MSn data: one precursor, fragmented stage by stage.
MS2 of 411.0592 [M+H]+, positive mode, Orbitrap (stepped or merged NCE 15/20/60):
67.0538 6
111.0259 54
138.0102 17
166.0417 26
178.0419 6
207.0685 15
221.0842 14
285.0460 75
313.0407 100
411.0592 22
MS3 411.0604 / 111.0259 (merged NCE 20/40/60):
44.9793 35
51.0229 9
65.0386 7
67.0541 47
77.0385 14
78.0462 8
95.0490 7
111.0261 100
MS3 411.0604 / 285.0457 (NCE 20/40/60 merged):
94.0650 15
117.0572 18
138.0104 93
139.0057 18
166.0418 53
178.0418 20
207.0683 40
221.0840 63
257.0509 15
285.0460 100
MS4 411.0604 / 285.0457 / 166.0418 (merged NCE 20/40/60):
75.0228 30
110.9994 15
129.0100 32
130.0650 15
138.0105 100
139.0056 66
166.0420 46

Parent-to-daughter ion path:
C18H20ClN2O3S2+, minus C12H13ClN2O3S gives C6H7S+
C18H20ClN2O3S2+, minus C6H6OS gives C12H14ClN2O2S+, minus C3H5NO2S gives C9H9ClN+
- Suggest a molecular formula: C18H19ClN2O3S2
- Can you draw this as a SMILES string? O=C1CN(CCc2cccs2)C2CS(=O)(=O)CC2N1c1ccc(Cl)cc1
